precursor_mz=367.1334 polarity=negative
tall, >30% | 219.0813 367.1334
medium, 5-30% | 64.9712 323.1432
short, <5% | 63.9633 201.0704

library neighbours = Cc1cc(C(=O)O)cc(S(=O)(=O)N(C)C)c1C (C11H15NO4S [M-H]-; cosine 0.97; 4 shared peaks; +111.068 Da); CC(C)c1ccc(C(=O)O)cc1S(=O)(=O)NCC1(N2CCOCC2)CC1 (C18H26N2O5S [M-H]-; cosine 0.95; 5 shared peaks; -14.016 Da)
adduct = [M-H]-
formula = C17H24N2O5S
fragments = 323.1432 C16H23N2O3S-; 64.9712 HO2S-; 63.9633 O2S-
neutral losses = CO2 (carbon dioxide) to 323.1432
groups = carboxylic acid, tertiary amine, sulfonamide, benzene ring, morpholine
name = 3,4-dimethyl-5-({[1-(morpholin-4-yl)cyclopropyl]methyl}sulfamoyl)benzoic acid
smiles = Cc1cc(C(=O)O)cc(S(=O)(=O)NCC2(N3CCOCC3)CC2)c1C
instrument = Bruker timsTOF Pro 2
collision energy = 20/40/60 eV combined
ccs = 186.7
